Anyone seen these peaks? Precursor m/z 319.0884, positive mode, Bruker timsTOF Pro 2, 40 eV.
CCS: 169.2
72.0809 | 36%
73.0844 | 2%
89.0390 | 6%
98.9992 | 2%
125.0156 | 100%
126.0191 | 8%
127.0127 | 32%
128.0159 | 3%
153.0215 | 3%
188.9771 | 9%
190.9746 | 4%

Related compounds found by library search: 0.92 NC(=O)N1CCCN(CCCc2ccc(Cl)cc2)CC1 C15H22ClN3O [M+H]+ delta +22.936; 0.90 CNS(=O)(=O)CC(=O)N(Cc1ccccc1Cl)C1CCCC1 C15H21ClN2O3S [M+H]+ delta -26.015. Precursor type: [M+H]+. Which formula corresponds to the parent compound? C13H19ClN2O3S. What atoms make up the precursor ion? C13H20ClN2O3S+. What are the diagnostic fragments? 125.0156 = chlorobenzyl. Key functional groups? amide, sulfonamide, benzene ring, aryl chloride. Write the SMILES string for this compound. CCCN(CC(=O)NC)S(=O)(=O)c1ccc(Cl)cc1C.
